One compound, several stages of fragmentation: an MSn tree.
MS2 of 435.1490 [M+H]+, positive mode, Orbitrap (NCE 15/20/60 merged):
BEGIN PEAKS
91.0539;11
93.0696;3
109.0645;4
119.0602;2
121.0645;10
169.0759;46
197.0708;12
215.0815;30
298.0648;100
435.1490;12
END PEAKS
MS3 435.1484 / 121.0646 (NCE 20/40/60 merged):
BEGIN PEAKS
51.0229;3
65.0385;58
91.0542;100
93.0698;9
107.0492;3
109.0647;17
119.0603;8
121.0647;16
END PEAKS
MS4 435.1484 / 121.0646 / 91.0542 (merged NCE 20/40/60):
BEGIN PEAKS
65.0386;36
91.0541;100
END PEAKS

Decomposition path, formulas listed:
C23H23N4O3S+, minus C15H14N4O2S gives C8H9O+, minus CH2O gives C7H7+
1. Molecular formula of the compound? C23H22N4O3S
2. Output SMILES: COc1ccccc1CNC(=O)CSc1nc2c(-c3ccccc3)c[nH]c2c(=O)n1C
